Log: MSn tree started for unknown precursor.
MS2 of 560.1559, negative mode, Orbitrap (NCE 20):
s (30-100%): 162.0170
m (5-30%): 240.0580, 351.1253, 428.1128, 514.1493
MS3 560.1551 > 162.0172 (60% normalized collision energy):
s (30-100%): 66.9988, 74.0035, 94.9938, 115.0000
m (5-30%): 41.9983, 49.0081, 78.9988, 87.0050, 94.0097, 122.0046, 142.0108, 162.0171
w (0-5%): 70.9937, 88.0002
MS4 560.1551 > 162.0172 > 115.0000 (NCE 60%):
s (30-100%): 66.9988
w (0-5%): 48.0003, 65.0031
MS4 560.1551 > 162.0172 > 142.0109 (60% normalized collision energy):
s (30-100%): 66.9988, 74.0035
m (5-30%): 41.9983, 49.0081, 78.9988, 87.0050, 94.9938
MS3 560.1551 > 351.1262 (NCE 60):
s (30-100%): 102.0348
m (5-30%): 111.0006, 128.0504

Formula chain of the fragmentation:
C28H26ClF3N3O4- -(C22H23ClN2O3)-> C6H3F3NO- -(CH2FN)-> C5HF2O-
C28H26ClF3N3O4- -(C22H23ClN2O3)-> C6H3F3NO- -(FH)-> C6H2F2NO-
C28H26ClF3N3O4- -(C7H6F3NO3)-> C21H20ClN2O-
- Give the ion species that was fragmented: [M+HCOO]-
- Proposed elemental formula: C27H25ClF3N3O2
- What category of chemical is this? Phenylpropanoids and polyketides > Stilbenes
- Structure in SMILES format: CC(NC(=O)C(C)(C)Oc1ccc(C(F)(F)F)cn1)C(Cc1ccc(Cl)cc1)c1cccc(C#N)c1
